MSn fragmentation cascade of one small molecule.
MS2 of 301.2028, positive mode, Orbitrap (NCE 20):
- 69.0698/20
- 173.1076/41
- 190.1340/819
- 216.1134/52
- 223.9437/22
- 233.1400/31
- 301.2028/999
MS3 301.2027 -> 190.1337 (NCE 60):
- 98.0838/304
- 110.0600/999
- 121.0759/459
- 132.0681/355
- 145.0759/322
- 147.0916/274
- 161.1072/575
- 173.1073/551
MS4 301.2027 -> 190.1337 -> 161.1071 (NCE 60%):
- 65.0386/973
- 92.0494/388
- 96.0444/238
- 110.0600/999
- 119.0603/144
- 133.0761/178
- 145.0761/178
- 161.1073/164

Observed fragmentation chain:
C17H25N4O+ -(C6H9NO)-> C11H16N3+ -(CH3N)-> C10H13N2+
adduct	[M+H]+
formula	C17H24N4O
smiles	C1c2cccnc2N2CCCC2CN1C(=O)NC(C)C1CC1
